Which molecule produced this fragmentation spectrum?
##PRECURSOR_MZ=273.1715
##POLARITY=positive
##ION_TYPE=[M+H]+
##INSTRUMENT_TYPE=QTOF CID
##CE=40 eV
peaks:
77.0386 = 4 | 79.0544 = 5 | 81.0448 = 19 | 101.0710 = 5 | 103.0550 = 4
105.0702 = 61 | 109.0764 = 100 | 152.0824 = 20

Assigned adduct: [M+H]+. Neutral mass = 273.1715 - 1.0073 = 272.1642 Da.
Against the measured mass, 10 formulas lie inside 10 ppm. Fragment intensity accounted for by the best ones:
C15H20N4O +1.9 ppm, 100%
C12H21FN4O2 -2.3 ppm, 98%
C13H25N2O2P -4.2 ppm, 91%
Fragments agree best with C15H20N4O, which has 8 rings plus double bonds and a +1.9 ppm error.
Assign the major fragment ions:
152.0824 C7H10N3O+, loss of C8H11N
109.0764 C6H9N2+, loss of C9H12N2O
105.0702 C8H9+, loss of C7H12N4O
103.0550 C8H7+, loss of C7H14N4O
101.0710 C4H9N2O+, loss of C11H12N2
81.0448 C4H5N2+, loss of C11H16N2O
79.0544 C6H7+, loss of C9H14N4O
77.0386 C6H5+, loss of C9H16N4O; phenyl
Bond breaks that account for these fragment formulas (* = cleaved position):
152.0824 *C(=O)NCCCn1cccn1
109.0764 *CCCn1cccn1
105.0702 *C(C)c1ccccc1
103.0550 *C(C)c1ccccc1
Everything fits CC(NC(=O)NCCCn1cccn1)c1ccccc1, a C15H20N4O molecule.
